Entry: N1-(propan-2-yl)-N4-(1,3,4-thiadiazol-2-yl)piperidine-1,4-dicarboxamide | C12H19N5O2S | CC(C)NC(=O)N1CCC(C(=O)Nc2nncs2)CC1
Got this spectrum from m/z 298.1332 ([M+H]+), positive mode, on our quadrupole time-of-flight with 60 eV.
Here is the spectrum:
| m/z | rel. int. | ion |
|---|---|---|
| 67.055 | 11 | C5H7+ |
| 68.049 | 7 | C4H6N+ |
| 69.034 | 4 | C4H5O+ |
| 77.038 | 10 | C6H5+ |
| 84.044 | 4 | C4H6NO+ |
| 84.081 | 100 | C5H10N+ |
| 93.057 | 7 | C6H7N+ |
| 94.066 | 38 | C6H8N+ |
| 102.013 | 26 | C2H4N3S+ |
| 112.076 | 55 | C6H10NO+ |
| 127.992 | 22 | C3H2N3OS+ |
CCS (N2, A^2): 164.5
